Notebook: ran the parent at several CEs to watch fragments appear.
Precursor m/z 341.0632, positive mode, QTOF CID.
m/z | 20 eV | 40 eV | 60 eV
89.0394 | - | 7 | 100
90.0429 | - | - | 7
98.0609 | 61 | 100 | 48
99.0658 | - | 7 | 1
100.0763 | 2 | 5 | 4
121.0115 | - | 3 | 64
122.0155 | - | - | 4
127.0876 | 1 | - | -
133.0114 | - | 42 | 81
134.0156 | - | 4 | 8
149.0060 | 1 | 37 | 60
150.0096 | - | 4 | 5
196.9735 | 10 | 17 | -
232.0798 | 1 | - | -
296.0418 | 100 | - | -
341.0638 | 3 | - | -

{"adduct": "[M+H]+", "fragments": "296.0418 C13H14NO3S2+, 196.9735 C8H5O2S2+, 133.0114 C8H5S+, 98.0609 C5H8NO+", "formula": "C14H16N2O4S2", "smiles": "CC1OCCN(S(=O)(=O)c2csc3ccccc23)C1C(N)=O"}
